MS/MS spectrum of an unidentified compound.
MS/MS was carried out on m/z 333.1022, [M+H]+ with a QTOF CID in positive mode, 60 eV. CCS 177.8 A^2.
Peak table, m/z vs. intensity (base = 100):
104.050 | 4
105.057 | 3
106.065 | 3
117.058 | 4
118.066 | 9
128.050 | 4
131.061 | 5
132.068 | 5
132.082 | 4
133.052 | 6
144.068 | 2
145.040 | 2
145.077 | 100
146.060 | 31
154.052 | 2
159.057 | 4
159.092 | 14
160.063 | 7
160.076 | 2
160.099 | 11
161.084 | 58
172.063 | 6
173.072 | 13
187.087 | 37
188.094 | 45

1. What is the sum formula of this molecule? C15H16N4O3S
2. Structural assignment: CCc1cc(=O)c2cc(NS(=O)(=O)c3cn(C)cn3)ccc2[nH]1
